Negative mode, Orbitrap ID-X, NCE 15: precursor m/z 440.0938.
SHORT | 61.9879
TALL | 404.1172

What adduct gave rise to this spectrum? [M+Cl]-. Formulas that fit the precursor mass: C23H20ClN3O2 (0.0 ppm), C20H23NO6S (-0.5 ppm), C18H17F2N5O4 (-1.1 ppm), C12H23Cl2F2N7O2 (-3.5 ppm); 76 CHNOPSFCl formulas within 5 ppm. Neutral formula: C23H20ClN3O2. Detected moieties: amide, benzene ring, pyridine, aryl chloride. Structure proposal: O=C(NCC1(c2ccc(Cl)cc2)CC1)c1ccc(NC(=O)c2ccncc2)cc1.
